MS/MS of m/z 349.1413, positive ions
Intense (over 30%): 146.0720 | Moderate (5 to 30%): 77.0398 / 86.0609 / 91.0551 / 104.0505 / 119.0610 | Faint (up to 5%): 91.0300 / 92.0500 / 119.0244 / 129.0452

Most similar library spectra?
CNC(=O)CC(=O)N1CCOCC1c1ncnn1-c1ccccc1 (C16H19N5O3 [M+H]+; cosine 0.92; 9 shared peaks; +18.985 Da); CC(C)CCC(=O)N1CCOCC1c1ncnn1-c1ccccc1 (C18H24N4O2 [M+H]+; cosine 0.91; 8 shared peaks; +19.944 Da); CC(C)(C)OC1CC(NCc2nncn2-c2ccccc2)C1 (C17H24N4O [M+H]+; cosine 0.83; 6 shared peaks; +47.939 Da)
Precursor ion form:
[M+H]+
Neutral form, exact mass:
348.1335
Write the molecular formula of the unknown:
C18H16N6O2
Assign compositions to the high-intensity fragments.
146.0720 C8H8N3+; 119.0610 C7H7N2+; 119.0244 C6H3N2O+; 86.0609 C4H8NO+; 77.0398 C6H5+
Functional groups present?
amide, nitrile, benzene ring, morpholine
Assigned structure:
O1CCN(C(=O)c2cc(C#N)c[nH]2)C(c2ncnn2-c2ccccc2)C1
Instrument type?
Bruker timsTOF Pro 2
Energy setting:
60 eV
Collision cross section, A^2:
183.5
